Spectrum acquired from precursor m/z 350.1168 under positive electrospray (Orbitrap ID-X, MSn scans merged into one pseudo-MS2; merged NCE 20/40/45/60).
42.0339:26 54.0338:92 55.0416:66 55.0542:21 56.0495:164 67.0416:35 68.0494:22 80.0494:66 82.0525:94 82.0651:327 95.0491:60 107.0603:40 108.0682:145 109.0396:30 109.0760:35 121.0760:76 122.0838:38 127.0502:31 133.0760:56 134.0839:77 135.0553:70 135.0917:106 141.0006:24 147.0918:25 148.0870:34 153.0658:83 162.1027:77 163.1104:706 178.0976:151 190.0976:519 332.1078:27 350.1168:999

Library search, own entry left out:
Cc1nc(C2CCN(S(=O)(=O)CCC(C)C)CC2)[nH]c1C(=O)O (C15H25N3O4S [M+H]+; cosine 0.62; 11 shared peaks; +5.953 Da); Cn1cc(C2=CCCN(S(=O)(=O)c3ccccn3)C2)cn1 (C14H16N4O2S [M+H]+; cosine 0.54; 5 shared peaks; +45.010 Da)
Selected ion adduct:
[M+H]+
State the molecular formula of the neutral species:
C16H19N3O4S
Major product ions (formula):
190.0976 C10H12N3O+; 178.0976 C9H12N3O+; 163.1104 C9H13N3+; 82.0651 C5H8N+; 56.0495 C3H6N+
Annotation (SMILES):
Cc1[nH]c(C2CCN(S(=O)(=O)c3ccccc3)CC2)nc1C(=O)O
